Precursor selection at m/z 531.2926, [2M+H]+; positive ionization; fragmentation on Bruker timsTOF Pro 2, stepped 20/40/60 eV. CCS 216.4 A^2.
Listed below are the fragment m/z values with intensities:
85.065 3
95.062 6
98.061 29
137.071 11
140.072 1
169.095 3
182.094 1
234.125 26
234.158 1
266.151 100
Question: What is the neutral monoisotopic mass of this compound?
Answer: 265.1426
Question: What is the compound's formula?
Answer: C13H19N3O3
Question: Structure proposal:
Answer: COC1(c2noc(CC3CCCC(=O)N3)n2)CCC1
